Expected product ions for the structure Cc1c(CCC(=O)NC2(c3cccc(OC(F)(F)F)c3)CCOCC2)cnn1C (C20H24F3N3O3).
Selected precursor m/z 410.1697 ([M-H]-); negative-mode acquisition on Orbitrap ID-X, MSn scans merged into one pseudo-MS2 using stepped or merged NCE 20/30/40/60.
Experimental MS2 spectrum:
84.9901 <977>
130.0424 <122>
133.0645 <301>
145.0658 <1000>
147.0815 <194>
148.0878 <341>
175.0759 <318>
410.1696 <479>
